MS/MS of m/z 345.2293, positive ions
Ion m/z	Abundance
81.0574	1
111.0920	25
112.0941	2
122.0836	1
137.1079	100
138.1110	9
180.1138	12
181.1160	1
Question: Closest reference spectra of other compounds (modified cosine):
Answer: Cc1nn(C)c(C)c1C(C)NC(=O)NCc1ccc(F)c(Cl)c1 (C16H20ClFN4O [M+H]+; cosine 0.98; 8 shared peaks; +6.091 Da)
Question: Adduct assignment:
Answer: [M+H]+
Question: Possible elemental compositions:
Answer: C11H30ClFN8O (+1.5 ppm), C19H28N4O2 (+2.3 ppm), C18H33ClN2O2 (-3.0 ppm), C16H32ClF3N2 (+4.1 ppm); 22 CHNOPSFCl formulas within 10 ppm
Question: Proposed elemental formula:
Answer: C19H28N4O2
Question: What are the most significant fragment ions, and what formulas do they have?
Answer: 180.1138 C9H14N3O+, 137.1079 C8H13N2+, 111.0920 C6H11N2+
Question: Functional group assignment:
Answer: urea; benzene ring; pyrazole
Question: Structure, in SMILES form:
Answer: c1(C)cccc(OCC(C)NC(=O)NC(C)c2c(C)nn(C)c2C)c1
Question: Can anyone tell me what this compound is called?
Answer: 1-[1-(3-methylphenoxy)propan-2-yl]-3-[1-(1,3,5-trimethyl-1H-pyrazol-4-yl)ethyl]urea
Question: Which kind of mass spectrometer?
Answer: Bruker timsTOF Pro 2
Question: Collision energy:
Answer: 40 eV
Question: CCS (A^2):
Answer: 178.8
